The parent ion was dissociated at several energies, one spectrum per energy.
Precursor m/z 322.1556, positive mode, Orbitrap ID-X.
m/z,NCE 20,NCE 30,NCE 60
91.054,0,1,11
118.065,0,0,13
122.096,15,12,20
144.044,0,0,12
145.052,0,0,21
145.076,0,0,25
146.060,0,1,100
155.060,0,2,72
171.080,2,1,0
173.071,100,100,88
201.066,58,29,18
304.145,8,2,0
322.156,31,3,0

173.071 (C10H9N2O+) dominates at low energy and 146.060 (C9H8NO+) at high energy.
Question: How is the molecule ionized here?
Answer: [M+H]+
Question: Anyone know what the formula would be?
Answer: C19H19N3O2
Question: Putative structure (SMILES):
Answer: Cc1ccc(NC(=O)Cc2nn(C)c(=O)c3ccccc23)c(C)c1
Question: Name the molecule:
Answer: N-(2,4-dimethylphenyl)-2-(3-methyl-4-oxo-3,4-dihydrophthalazin-1-yl)acetamide
